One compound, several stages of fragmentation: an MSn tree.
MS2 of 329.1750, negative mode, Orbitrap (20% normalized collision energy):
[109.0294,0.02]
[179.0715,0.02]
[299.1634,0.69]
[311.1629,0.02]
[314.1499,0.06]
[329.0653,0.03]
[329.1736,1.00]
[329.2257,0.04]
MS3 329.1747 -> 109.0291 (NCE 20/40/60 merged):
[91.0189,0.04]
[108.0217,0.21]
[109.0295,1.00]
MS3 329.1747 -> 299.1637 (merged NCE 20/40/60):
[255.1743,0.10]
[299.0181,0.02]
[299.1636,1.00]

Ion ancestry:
C20H25O4- -(C14H20O2)-> C6H5O2-
C20H25O4- -(CH2O)-> C19H23O3-
{"adduct": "[M-H]-", "formula": "C20H26O4", "class": "Diarylheptanoids / Linear diarylheptanoids", "name": "1-(4-hydroxy-3-methoxyphenyl)-7-phenylheptane-3,5-diol", "smiles": "COc1cc(CCC(O)CC(O)CCc2ccccc2)ccc1O"}
